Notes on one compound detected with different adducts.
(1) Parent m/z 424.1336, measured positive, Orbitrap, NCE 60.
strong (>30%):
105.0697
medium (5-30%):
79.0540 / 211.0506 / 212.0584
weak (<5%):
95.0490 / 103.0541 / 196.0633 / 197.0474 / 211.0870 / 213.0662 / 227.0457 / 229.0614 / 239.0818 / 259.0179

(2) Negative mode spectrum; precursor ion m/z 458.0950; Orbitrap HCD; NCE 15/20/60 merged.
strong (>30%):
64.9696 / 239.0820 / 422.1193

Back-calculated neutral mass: 423.1263 from 424.1336 as [M+H]+; 423.1256 from 458.0950 as [M+Cl]-.
{"formula": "C22H21N3O4S", "fragments": "from the [M+Cl]- precursor, 422.1193 C22H20N3O4S-, 239.0820 C14H11N2O2-, 64.9696 HO2S-", "smiles": "CCN1C(=O)c2cc(S(=O)(=O)NCc3cccc(C)c3)ccc2Oc2cccnc21"}
